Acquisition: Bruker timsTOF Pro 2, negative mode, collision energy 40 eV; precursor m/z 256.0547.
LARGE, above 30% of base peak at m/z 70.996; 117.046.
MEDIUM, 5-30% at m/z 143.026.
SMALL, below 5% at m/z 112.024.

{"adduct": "[M-H]-", "formula": "C13H11N3OS", "groups": "amide; nitrile; benzene ring; thiazole", "smiles": "Cc1nc(CC(=O)Nc2ccc(C#N)cc2)cs1"}
